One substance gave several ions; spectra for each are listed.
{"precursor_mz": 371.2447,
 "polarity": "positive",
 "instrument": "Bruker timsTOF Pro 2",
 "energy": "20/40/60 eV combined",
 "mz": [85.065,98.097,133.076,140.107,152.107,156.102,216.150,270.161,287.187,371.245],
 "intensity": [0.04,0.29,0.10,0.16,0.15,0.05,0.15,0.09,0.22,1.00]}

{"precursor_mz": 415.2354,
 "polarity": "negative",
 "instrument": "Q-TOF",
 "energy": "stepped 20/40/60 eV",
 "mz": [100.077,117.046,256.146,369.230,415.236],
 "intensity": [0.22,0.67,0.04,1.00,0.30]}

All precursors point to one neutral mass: 370.2374 from 371.2447 as [M+H]+; 370.2372 from 415.2354 as [M+HCOO]-.
Elemental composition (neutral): C21H30N4O2. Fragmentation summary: from the [M+H]+ precursor, 287.187 C16H23N4O+, 216.150 C13H18N3+, 152.107 C9H14NO+, 140.107 C8H14NO+, 98.097 C6H12N+. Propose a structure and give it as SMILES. CC(C)CC(=O)NCCC(=O)N1CCCC(Cn2cnc3ccccc32)C1.
